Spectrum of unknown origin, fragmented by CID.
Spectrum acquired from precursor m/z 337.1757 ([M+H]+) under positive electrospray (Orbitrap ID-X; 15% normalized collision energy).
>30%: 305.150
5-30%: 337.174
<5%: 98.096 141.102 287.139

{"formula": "C17H24N2O5", "groups": "amide, methoxy, carbamate, benzene ring, piperidine", "smiles": "COC(=O)N1CCC(CNC(=O)COc2cccc(OC)c2)CC1"}
